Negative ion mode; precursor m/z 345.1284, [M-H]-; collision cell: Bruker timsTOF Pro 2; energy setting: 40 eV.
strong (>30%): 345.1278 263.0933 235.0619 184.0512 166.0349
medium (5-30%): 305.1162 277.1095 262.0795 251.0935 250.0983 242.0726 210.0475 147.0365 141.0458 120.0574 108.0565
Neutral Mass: 346.1354
Candidate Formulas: C16H16F2N6O (+0.9 ppm), C16H27O4PS (-3.2 ppm), C18H25ClF2S (+6.7 ppm), C12H22ClF3N4O2 (-7.7 ppm), C15H24Cl2N4O (+8.6 ppm); 79 CHNOPSFCl formulas within 10 ppm
Formula: C16H16F2N6O
Fragments: 184.0512 C10H6N3O-, 166.0349 C8H4F2N2-, 108.0565 C5H6N3-
Groups: amide; benzene ring; pyrrolidine; imidazole
Smiles: c1cc(C(=O)N2CCCC2c2nncn2C)c2nc(C(F)F)[nH]c2c1
Name: 2-(difluoromethyl)-4-[2-(4-methyl-4H-1,2,4-triazol-3-yl)pyrrolidine-1-carbonyl]-1H-1,3-benzodiazole
